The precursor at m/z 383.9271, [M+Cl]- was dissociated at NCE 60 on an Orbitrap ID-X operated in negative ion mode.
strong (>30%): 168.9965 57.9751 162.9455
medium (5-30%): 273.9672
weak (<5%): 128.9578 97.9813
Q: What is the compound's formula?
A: C11H9ClFN3OS3
Q: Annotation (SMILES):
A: CSc1nsc(SCC(=O)Nc2ccc(F)c(Cl)c2)n1
